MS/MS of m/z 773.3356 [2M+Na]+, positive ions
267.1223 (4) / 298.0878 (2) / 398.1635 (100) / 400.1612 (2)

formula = C18H25N5O2S
smiles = CCCNC(=O)CSc1nnc(N2CCOCC2)n1-c1ccccc1C
instrument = Bruker timsTOF Pro 2
collision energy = 20/40/60 eV combined
ccs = 278.8
